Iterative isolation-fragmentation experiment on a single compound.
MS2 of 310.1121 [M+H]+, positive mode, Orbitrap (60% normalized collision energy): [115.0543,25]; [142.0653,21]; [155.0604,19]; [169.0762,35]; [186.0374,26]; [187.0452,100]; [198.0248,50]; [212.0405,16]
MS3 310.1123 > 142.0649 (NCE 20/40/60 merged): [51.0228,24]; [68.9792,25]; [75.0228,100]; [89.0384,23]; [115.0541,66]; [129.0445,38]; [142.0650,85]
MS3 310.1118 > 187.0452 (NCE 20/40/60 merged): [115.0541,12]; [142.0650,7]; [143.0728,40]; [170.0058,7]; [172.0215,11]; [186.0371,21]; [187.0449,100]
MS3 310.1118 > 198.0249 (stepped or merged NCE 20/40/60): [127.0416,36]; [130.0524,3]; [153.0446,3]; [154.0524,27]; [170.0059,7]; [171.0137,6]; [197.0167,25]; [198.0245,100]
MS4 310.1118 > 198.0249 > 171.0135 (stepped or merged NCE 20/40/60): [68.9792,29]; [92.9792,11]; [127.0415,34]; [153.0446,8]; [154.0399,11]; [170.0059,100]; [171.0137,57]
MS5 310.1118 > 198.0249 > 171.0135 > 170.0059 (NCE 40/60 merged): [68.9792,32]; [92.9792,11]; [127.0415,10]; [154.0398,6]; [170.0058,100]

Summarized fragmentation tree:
C16H16N5S+ -(C6H8N4S)-> C10H8N+
What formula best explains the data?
C16H15N5S
Annotation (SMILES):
Cc1cc(-c2nn3c(C(C)C)nnc3s2)c2ccccc2n1
Chemical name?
2-methyl-4-[3-(propan-2-yl)[1,2,4]triazolo[3,4-b][1,3,4]thiadiazol-6-yl]quinoline
